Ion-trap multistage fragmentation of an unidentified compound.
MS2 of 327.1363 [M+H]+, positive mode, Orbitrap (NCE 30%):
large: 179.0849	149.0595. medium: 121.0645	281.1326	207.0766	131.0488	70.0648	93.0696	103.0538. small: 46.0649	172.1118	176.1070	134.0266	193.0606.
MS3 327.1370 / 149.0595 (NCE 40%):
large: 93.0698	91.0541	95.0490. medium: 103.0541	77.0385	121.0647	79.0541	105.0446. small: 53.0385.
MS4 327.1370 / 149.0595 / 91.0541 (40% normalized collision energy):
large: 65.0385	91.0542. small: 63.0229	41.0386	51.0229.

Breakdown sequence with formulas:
C15H23N2O4S+, minus C6H14N2O2S gives C9H9O2+, minus C2H2O2 gives C7H7+
Question: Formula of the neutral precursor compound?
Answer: C15H22N2O4S
Question: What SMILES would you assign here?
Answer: CCNS(=O)(=O)C1CCN(C(C(=O)O)c2ccccc2C)C1
